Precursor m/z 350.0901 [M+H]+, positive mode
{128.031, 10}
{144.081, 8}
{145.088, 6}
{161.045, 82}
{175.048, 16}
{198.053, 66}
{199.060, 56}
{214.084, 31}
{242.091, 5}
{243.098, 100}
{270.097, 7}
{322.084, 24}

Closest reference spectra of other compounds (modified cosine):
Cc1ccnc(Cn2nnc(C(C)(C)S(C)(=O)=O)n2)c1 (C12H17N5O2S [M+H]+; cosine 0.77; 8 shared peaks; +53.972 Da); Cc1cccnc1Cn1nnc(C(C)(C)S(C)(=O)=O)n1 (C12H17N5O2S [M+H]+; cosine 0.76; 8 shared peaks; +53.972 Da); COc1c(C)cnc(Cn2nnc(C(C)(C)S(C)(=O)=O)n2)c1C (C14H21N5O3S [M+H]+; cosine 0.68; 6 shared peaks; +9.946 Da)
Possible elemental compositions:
C12H14F3N5O2S (+2.3 ppm), C12H17FN3O6P (-3.1 ppm), C14H12F5N3O2 (-6.1 ppm), C11H20N5O2PS2 (+9.2 ppm), C12H20N3O5PS (-9.5 ppm); 102 CHNOPSFCl formulas within 10 ppm
Molecular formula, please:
C12H14F3N5O2S
Assigned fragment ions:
270.097 C11H11F3N5+; 128.031 C6H4F2N+
Total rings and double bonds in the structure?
7
Which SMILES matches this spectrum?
CC(C)(c1nnn(Cc2ncccc2C(F)(F)F)n1)S(C)(=O)=O
Instrument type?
Bruker timsTOF Pro 2
Collision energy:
stepped 20/40/60 eV
Collision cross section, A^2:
168.0
